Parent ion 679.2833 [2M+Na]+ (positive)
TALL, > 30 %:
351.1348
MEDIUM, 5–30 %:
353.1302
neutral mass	328.1457
formula	C15H24N2O4S
fragments	351.1348 C15H24N2NaO4S+
instrument	Bruker timsTOF Pro 2
collision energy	40 eV
ccs	247.8
